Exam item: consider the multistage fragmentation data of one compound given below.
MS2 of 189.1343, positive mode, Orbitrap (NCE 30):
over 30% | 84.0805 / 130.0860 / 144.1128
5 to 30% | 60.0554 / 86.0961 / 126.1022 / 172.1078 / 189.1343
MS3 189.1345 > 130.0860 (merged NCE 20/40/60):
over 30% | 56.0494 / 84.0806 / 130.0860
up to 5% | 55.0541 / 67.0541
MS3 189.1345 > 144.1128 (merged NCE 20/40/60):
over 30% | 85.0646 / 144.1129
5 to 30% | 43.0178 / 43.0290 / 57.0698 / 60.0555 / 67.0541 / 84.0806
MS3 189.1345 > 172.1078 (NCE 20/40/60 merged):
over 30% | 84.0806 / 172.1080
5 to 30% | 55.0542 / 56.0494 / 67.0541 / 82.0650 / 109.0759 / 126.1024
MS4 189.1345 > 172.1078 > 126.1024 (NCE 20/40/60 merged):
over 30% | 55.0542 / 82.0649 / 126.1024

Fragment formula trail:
C7H17N4O2+ -(CH5N3)-> C6H12NO2+
C7H17N4O2+ -(CH3NO)-> C6H14N3O+
C7H17N4O2+ -(H3N)-> C7H14N3O2+ -(CH2O2)-> C6H12N3+
How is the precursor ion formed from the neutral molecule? [M+H]+
Deduce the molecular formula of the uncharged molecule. C7H16N4O2
Structure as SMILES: NC(N)=NCCCCC(N)C(=O)O
Proposed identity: L-Homoarginine
Associated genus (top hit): Lathyrus
